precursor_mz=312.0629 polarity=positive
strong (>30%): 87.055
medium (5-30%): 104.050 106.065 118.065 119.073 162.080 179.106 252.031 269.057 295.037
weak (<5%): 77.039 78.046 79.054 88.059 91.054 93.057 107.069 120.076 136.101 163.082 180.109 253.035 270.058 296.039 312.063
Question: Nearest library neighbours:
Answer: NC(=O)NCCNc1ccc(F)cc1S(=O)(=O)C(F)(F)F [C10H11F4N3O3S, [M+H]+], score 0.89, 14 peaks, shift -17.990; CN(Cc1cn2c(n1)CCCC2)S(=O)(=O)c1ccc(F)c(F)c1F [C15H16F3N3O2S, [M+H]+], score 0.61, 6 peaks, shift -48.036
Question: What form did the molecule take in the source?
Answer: [M+H]+
Question: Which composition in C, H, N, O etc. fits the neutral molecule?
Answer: C10H12F3N3O3S
Question: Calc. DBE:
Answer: 5
Question: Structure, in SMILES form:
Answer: NC(=O)NCCNc1ccccc1S(=O)(=O)C(F)(F)F
Question: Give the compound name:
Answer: {2-[(2-trifluoromethanesulfonylphenyl)amino]ethyl}urea
Question: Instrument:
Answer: Bruker timsTOF Pro 2
Question: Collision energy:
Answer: stepped 20/40/60 eV
Question: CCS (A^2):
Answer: 158.3
